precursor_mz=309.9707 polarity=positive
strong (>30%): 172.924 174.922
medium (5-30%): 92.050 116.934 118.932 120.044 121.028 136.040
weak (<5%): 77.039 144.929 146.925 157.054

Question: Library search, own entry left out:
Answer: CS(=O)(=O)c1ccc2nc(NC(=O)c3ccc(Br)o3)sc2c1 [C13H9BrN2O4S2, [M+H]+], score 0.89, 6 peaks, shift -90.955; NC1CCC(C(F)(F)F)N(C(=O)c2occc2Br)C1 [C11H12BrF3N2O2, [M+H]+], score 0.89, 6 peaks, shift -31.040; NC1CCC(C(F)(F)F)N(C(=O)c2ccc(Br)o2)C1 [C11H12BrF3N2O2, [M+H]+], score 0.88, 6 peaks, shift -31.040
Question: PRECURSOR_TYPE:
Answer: [M+H]+
Question: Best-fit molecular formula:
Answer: C12H8BrNO4
Question: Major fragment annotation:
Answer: 172.924 C5H2BrO2+, 136.040 C7H6NO2+, 120.044 C7H6NO+, 116.934 C3H2Br+, 92.050 C6H6N+
Question: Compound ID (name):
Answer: 4-(5-bromofuran-2-amido)benzoic acid
Question: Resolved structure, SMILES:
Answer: O=C(O)c1ccc(NC(=O)c2ccc(Br)o2)cc1
Question: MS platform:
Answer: Bruker timsTOF Pro 2
Question: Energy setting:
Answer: 40 eV
Question: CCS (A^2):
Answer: 161.8
